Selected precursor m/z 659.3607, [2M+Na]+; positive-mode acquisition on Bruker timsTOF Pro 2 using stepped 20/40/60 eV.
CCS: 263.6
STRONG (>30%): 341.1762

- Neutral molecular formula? C17H23FN4O
